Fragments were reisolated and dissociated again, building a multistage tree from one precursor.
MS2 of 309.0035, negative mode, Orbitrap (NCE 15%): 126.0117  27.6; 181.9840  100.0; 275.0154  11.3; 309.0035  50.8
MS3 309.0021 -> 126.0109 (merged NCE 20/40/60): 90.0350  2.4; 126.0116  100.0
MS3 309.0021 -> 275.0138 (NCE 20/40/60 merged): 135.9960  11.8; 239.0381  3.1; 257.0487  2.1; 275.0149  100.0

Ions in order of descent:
C14H11Cl2N2S- -(C8H6ClNS)-> C6H5ClN-
C14H11Cl2N2S- -(H2S)-> C14H9Cl2N2-
Adduct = [M-H]-
Formula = C14H12Cl2N2S
Smiles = S=C(NCc1cccc(Cl)c1)Nc1ccc(Cl)cc1
Name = N-(3-chlorobenzyl)-N'-(4-chlorophenyl)thiourea
